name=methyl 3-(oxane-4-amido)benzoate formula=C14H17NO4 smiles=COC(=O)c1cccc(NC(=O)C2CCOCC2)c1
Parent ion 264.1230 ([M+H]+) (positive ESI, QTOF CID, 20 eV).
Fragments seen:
picco 67.055: 3
picco 85.066: 100
picco 113.061: 30
picco 120.045: 3
picco 152.071: 29
picco 178.051: 4
picco 202.088: 5
picco 232.098: 36
picco 246.113: 15
picco 264.124: 22
CCS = 164.9
